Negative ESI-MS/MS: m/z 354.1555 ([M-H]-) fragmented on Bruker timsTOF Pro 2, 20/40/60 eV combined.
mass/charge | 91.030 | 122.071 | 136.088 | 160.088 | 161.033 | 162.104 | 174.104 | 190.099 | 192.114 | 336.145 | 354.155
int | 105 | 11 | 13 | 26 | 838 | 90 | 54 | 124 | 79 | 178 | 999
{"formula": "C16H20F3N5O", "smiles": "CCc1nnc(C2CC(O)C(CNc3cccc(C(F)(F)F)n3)C2)[nH]1"}
